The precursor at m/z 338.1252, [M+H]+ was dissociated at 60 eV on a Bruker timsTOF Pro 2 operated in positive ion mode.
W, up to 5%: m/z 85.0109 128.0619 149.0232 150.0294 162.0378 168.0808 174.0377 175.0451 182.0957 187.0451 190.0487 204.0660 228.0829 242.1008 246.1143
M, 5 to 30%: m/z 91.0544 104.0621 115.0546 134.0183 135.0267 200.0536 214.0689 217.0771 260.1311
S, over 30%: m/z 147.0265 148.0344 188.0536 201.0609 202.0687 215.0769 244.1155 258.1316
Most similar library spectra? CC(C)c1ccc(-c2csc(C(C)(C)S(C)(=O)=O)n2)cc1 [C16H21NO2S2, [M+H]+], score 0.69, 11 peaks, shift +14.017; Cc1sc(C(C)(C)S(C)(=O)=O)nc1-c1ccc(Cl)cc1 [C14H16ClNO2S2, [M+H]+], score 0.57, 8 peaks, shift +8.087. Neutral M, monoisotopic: 337.1170. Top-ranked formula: C17H23NO2S2. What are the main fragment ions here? 258.1316 C16H20NS+; 244.1155 C15H18NS+; 215.0769 C13H13NS+; 214.0689 C13H12NS+; 202.0687 C12H12NS+; 201.0609 C12H11NS+; 115.0546 C9H7+; 91.0544 C7H7+. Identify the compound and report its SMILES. CC(C)Cc1ccc(-c2csc(C(C)(C)S(C)(=O)=O)n2)cc1.
